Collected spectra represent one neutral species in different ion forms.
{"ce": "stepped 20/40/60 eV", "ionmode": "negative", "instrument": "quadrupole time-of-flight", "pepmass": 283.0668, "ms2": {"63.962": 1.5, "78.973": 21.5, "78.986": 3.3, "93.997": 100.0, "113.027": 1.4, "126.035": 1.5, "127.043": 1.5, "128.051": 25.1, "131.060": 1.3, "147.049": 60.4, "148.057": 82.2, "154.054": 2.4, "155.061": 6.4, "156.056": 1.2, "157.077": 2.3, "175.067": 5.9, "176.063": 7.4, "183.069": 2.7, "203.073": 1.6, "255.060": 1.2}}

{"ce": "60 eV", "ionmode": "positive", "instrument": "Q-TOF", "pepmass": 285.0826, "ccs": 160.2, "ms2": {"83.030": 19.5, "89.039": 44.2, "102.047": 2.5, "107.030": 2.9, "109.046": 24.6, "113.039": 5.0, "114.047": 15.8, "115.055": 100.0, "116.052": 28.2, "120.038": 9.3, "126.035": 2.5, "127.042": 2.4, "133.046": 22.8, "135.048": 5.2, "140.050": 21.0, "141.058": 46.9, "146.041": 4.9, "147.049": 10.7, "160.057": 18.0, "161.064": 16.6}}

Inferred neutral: 284.0741 from 283.0668 as [M-H]-; 284.0753 from 285.0826 as [M+H]+
Formula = C11H13FN4O2S
Fragments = from the [M-H]- precursor, 176.063 C9H7FN3-, 155.061 C10H7N2-, 93.997 CH4NO2S-, 78.986 CH3O2S-, 78.973 HNO2S-
Smiles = Cc1cccc(F)c1-n1cc(CNS(C)(=O)=O)nn1
Name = N-{[1-(2-fluoro-6-methylphenyl)-1H-1,2,3-triazol-4-yl]methyl}methanesulfonamide
